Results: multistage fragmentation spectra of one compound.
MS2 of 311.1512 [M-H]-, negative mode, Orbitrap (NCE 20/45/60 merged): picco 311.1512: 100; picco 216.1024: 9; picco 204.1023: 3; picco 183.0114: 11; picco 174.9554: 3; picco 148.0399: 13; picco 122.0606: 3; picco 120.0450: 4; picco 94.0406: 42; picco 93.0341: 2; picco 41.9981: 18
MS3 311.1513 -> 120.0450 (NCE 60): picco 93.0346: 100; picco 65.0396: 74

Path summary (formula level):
C17H19N4O2- -(C10H13N3O)-> C7H6NO-
- Give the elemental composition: C17H20N4O2
- Resolved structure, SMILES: O=C(NCc1cccc(O)c1)C1CCN(c2cnccn2)CC1
